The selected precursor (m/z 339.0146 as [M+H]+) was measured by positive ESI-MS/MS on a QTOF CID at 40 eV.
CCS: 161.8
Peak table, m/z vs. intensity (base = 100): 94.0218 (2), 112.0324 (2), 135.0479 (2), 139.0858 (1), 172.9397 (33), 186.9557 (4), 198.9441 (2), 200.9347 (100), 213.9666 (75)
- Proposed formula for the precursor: C14H13BrFN2O2+
- Label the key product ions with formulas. 213.9666 C8H6BrFN+; 200.9347 C7H3BrFO+; 172.9397 C6H3BrF+
- Any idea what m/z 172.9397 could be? C6H3BrF+
- Going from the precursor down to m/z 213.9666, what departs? C6H7NO2
- Molecular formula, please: C14H12BrFN2O2
- Double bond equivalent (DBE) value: 9
- Structure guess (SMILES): COc1cccnc1N(C)C(=O)c1cc(F)ccc1Br
